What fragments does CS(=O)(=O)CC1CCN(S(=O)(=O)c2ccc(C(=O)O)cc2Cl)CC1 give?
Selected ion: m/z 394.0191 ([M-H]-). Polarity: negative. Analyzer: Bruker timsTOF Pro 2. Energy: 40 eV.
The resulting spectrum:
# Faint [up to 5%]
119.016 [C4H7O2S-], 126.996 [C6H4ClO-]
# Moderate [5 to 30%]
63.962 [O2S-], 176.075 [C7H14NO2S-], 189.972 [C6H5ClNO2S-], 270.037 [C12H13ClNO2S-]
# Intense [over 30%]
78.985 [CH3O2S-], 111.000 [C6H4Cl-], 174.962 [C6H4ClO2S-]
Ion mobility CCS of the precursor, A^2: 198.8
